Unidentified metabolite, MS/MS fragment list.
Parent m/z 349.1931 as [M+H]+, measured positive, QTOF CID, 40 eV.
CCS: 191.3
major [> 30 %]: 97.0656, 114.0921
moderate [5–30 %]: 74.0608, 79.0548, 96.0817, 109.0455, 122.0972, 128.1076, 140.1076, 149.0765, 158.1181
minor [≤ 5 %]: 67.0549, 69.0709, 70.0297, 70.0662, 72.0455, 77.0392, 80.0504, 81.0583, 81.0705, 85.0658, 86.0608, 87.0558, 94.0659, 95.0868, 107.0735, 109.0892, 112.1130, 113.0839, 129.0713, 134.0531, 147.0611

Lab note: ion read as [M+H]+, so M = 349.1931 - 1.0073 = 348.1858 Da.
Of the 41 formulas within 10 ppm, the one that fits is C19H25FN2O3 (+2.6 ppm, RDBE 8).
Given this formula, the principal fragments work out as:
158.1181 C8H16NO2+, loss of C11H10FNO
149.0765 C10H10F+, loss of C9H16N2O3
140.1076 C8H14NO+, loss of C11H12FNO2
128.1076 C7H14NO+, loss of C12H12FNO2
114.0921 C6H12NO+, loss of C13H14FNO2
109.0455 C7H6F+, loss of C12H20N2O3; fluorobenzyl
97.0656 C6H9O+, loss of C13H17FN2O2
96.0817 C6H10N+, loss of C13H16FNO3
74.0608 C3H8NO+, loss of C16H18FNO2
Matched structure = 1-methyl-N-[(1r,3r)-3-(3-fluorophenyl)cyclobutyl]-2,6-dioxa-9-azaspiro[4.5]decane-9-carboxamide, C19H25FN2O3, CC1OCCC12CN(C(=O)NC1CC(c3cccc(F)c3)C1)CCO2
